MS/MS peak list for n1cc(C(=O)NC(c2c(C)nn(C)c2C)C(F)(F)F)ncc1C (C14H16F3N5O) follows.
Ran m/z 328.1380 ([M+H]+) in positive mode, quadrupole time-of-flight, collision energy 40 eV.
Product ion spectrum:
234.086:5 191.080:100 171.074:2 141.083:10 93.046:3
